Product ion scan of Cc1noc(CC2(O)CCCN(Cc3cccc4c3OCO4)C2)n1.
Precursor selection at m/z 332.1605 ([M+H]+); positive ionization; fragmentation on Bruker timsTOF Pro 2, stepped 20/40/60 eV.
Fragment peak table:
[77.039|15; 79.055|7; 105.034|6; 135.045|100; 234.113|3; 314.151|7; 332.161|54]
